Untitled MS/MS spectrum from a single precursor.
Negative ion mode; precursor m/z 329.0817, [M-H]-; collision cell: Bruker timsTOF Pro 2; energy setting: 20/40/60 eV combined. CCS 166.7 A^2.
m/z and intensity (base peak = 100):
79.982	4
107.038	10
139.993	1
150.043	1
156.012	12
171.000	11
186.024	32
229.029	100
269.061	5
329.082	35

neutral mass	330.0886
precursor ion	C13H17N2O6S-
fragments	229.029 C8H9N2O4S-, 186.024 C7H8NO3S-, 171.000 C6H5NO3S-, 156.012 C6H6NO2S-, 107.038 C6H5NO-
formula	C13H18N2O6S
rdbe	6
groups	carboxylic acid; amide; methoxy; sulfonamide; benzene ring
smiles	COc1ccc(S(=O)(=O)NC(C)(C)CC(=O)O)cc1C(N)=O
